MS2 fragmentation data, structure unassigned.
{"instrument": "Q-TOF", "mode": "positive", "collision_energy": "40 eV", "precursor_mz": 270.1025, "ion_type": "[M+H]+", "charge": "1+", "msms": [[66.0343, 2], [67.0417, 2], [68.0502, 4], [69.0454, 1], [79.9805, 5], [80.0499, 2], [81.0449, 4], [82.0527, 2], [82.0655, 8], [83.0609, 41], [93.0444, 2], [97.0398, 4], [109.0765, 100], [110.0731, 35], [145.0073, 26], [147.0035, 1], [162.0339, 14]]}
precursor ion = C10H16N5O2S+
formula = C10H15N5O2S
smiles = O=S(=O)(NC(C)c1cnn(C)c1)c1cnn(C)c1
name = 1-methyl-N-[1-(1-methyl-1H-pyrazol-4-yl)ethyl]-1H-pyrazole-4-sulfonamide
